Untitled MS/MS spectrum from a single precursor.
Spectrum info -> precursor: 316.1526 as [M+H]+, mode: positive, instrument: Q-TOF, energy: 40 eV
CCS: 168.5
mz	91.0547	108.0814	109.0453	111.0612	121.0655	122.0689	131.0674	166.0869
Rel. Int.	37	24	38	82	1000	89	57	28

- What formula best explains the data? C16H20F3NO2
- Candidate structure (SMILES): FC(F)(F)C1CCCCC1NC(=O)Cc1ccc(OC)cc1
- Name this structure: 2-(4-methoxyphenyl)-N-[2-(trifluoromethyl)cyclohexyl]acetamide
